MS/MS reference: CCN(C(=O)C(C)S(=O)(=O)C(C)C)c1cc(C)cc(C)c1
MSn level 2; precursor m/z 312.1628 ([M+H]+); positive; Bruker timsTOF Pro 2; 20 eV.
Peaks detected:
- +++ (>30%): 205.1468 [C13H19NO+] / 312.1634 [C16H26NO3S+] / 206.1540 [C13H20NO+] / 150.1287 [C10H16N+]
- ++ (5-30%): 204.1390 [C13H18NO+] / 134.1098 / 176.1080 [C11H14NO+] / 177.1150 [C11H15NO+]
